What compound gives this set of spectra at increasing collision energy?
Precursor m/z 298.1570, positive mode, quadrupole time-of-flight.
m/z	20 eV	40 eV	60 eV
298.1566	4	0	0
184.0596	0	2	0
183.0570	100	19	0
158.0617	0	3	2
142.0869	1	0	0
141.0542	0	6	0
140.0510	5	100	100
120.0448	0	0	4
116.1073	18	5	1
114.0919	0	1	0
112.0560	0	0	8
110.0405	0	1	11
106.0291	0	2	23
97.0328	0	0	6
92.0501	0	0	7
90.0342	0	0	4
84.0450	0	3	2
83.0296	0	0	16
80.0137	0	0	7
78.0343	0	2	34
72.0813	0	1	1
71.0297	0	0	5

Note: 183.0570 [C8H8FN2O2+] is the top peak at low CE, replaced by 140.0510 [C7H7FNO+] once the energy is high.
ADDUCT	[M+H]+
FRAGMENTS	183.0570 C8H8FN2O2+, 140.0510 C7H7FNO+, 116.1073 C6H14NO+, 110.0405 C6H5FN+, 106.0291 C6H4NO+, 78.0343 C5H4N+
FORMULA	C14H20FN3O3
SMILES	COc1ccnc(CNC(=O)N2CCCOC(C)C2)c1F
